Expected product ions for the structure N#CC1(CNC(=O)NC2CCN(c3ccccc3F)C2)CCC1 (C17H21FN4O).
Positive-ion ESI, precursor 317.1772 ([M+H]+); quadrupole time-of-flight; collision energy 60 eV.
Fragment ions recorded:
intense (> 30 %): [122.0409 164.0880 95.0304]
moderate (5–30 %): [124.0566 162.0726 109.0458 136.0568 148.0565 102.0350]
faint (≤ 5 %): [77.0403 75.0240 149.0636]
